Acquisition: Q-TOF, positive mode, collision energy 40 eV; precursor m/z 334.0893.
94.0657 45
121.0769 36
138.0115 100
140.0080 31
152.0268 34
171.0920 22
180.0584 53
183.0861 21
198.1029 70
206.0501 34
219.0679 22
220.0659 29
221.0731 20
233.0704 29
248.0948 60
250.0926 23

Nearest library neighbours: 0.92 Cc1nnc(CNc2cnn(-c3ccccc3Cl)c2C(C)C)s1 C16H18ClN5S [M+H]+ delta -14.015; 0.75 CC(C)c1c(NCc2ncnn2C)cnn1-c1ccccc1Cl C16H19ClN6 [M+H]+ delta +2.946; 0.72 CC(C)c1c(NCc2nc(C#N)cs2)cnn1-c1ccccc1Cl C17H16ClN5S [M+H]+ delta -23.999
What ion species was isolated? [M+H]+
Formula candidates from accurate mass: C15H16ClN5S (+1.6 ppm), C10H16N5O6P (-5.4 ppm), C11H16ClN5O5 (-5.9 ppm), C13H20NO5PS (+6.1 ppm), C11H12N9O2P (-9.4 ppm); 77 CHNOPSFCl formulas within 10 ppm
Assigned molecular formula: C15H16ClN5S
Detected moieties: benzene ring; pyrazole; aryl chloride
Propose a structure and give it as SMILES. CC(C)c1c(NCc2nncs2)cnn1-c1ccccc1Cl
